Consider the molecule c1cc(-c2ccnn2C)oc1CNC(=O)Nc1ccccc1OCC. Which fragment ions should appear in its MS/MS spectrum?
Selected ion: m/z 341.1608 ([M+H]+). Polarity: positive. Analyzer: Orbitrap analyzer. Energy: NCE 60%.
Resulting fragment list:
106.065: 11 C7H8N+ / 133.076: 16 C8H9N2+ / 147.055: 17 C8H7N2O+ / 148.063: 12 C8H8N2O+ / 149.071: 19 C8H9N2O+ / 161.071: 100 C9H9N2O+ / 162.079: 9 C9H10N2O+ / 204.077: 84 C10H10N3O2+
